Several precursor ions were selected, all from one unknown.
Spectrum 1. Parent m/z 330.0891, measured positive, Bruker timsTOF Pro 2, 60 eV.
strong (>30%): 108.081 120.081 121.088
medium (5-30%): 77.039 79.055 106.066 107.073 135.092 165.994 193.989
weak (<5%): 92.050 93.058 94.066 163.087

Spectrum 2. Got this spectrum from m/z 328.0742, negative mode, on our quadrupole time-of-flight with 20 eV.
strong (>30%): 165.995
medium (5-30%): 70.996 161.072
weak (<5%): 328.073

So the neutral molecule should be 329.0818 from 330.0891 as [M+H]+, 329.0815 from 328.0742 as [M-H]-.
Assigned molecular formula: C14H14F3N3OS
Key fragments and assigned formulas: from the [M+H]+ precursor, 193.989 C6H3F3NOS+, 165.994 C5H3F3NS+, 121.088 C8H11N+, 120.081 C8H10N+, 107.073 C7H9N+
SMILES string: Cc1cc(CNC(=O)c2sc(C(F)(F)F)nc2C)cc(C)n1
